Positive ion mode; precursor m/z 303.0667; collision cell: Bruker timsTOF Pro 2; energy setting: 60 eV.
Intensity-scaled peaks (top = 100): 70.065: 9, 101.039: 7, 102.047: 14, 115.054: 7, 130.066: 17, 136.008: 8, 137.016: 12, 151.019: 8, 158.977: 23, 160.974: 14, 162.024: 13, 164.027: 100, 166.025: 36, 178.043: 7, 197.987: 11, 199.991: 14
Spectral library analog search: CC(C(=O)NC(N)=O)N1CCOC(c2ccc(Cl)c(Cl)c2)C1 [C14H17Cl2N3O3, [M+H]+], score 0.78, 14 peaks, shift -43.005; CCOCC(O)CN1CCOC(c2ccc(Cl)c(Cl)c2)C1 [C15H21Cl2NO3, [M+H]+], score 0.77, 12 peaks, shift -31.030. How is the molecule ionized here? [M+H]+. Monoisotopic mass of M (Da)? 302.0589. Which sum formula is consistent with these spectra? C13H16Cl2N2O2. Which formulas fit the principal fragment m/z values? 164.027 C9H7ClN+; 158.977 C7H5Cl2+; 102.047 C8H6+. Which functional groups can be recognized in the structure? amide; tertiary amine; benzene ring; morpholine; aryl chloride. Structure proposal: CC(C(N)=O)N1CCOC(c2ccc(Cl)c(Cl)c2)C1.
